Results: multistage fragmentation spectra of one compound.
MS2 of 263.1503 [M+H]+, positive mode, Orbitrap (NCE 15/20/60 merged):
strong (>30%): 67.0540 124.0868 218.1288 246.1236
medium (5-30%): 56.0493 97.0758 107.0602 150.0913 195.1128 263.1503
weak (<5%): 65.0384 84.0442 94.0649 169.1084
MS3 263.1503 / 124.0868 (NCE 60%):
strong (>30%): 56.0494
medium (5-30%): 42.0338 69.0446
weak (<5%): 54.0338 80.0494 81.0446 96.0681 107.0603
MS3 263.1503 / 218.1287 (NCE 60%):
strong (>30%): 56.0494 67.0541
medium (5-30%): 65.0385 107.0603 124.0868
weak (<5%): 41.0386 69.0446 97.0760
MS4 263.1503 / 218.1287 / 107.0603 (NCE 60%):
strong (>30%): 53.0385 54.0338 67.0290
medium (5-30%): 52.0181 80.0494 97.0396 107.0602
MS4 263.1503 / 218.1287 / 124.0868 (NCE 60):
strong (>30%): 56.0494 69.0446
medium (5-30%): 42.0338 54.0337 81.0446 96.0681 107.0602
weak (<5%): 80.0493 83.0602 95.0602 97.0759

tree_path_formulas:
C13H19N4O2+, minus C7H9NO2 gives C6H10N3+
C13H19N4O2+, minus CH3NO gives C12H16N3O+, minus C6H9NO gives C6H7N2+
C13H19N4O2+, minus CH3NO gives C12H16N3O+, minus C6H6O gives C6H10N3+
1. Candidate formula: C13H18N4O2
2. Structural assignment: CC(Cn1cccn1)(NC(=O)C1CC=CC1)C(N)=O
